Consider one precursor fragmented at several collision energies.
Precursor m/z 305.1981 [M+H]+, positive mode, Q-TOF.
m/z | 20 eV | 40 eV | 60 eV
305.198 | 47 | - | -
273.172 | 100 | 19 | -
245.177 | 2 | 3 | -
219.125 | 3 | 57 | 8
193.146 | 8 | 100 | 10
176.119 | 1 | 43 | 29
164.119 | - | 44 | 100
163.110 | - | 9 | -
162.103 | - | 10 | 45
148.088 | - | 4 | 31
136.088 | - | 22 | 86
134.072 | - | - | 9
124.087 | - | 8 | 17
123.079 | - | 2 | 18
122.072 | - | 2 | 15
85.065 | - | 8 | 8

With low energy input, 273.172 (C15H21N4O+) is the prominent product ion; with high energy input, 164.119 (C9H14N3+) is.
fragments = 273.172 C15H21N4O+, 219.125 C11H15N4O+, 193.146 C10H17N4+, 176.119 C10H14N3+, 164.119 C9H14N3+, 162.103 C9H12N3+, 148.088 C8H10N3+, 136.088 C7H10N3+
formula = C16H24N4O2
smiles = COC(C(=O)N1CCCC(c2nnc3n2CCC3)C1)C1CC1
